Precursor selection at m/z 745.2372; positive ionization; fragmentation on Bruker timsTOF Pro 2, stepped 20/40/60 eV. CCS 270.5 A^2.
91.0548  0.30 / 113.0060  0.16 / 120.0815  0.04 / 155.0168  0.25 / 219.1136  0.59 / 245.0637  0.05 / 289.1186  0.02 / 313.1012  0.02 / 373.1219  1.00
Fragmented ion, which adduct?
[2M+H]+
Which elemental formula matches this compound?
C19H20N2O4S
Assigned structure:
O=C(O)CC(NC(=O)C1CC(=O)N(Cc2ccccc2)C1)c1cccs1
